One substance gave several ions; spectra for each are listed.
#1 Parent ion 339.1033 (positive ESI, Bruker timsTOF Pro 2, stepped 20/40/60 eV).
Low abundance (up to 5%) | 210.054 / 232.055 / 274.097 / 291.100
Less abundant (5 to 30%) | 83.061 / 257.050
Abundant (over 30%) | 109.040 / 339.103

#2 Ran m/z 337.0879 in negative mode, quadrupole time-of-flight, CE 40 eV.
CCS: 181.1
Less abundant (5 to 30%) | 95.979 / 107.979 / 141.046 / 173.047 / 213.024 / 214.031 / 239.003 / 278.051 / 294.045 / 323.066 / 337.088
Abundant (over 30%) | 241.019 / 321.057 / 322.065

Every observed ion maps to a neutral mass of 338.0960 from 339.1033 as [M+H]+; 338.0952 from 337.0879 as [M-H]-.
Formula	C16H14N6OS
Fragments	from the [M+H]+ precursor, 257.050 C12H9N4OS+; 109.040 C5H5N2O+; 83.061 C4H7N2+
Smiles	CSc1nn(-c2ccccc2)c(NC(=O)c2ccnn2C)c1C#N
Name	N-[4-cyano-3-(methylsulfanyl)-1-phenyl-1H-pyrazol-5-yl]-1-methyl-1H-pyrazole-5-carboxamide
